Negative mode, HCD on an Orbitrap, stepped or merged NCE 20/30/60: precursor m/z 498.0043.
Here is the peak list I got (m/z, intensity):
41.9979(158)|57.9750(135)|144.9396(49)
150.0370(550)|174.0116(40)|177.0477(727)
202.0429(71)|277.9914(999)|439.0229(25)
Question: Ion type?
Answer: [M-H]-
Question: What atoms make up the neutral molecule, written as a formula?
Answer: C21H18BrN5OS2
Question: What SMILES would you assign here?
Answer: N#Cc1c(NC(=S)NC(=O)c2ccc(Cn3cc(Br)cn3)cc2)sc2c1CCCC2
